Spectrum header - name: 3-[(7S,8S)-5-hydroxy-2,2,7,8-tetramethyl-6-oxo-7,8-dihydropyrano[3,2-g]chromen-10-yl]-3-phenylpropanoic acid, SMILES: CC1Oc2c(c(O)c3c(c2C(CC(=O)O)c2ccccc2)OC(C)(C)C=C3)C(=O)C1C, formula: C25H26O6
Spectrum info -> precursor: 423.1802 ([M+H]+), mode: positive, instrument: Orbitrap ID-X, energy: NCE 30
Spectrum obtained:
{275.128, 100}
{107.049, 74}
{363.159, 34}
{405.171, 8}
{301.108, 6}
{149.060, 6}
